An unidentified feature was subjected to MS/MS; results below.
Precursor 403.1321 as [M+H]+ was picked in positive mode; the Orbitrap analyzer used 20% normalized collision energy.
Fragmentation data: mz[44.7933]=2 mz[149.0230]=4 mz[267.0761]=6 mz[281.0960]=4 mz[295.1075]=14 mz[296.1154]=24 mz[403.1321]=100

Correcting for [M+H]+, the parent compound comes out at 403.1321 - 1.0073 = 402.1248 Da.
Taking C20H22N2O5S from the 91 candidates at 5 ppm (-0.3 ppm error, RDBE 11).
Taking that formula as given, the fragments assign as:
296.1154 C17H16N2O3+, loss of C3H7O2S
295.1075 C17H15N2O3+, loss of C3H8O2S
281.0960 C13H17N2O3S+, loss of C7H6O2
267.0761 C15H11N2O3+, loss of C5H12O2S
149.0230 C8H5O3+, loss of C12H18N2O2S
Interpreted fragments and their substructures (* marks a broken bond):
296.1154 *N1CCCc2ccc(NC(=O)c3ccc4c(c3)OCO4)cc21
295.1075 *N1CCCc2ccc(NC(=O)c3ccc4c(c3)OCO4)cc21
281.0960 *C(=O)Nc1ccc2c(c1)N(S(=O)(=O)CCC)CCC2
149.0230 *C(=O)c1ccc2c(c1)OCO2
Assigned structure O=S(=O)(CCC)N1CCCc2ccc(NC(=O)c3ccc4c(c3)OCO4)cc21; molecular formula C20H22N2O5S.
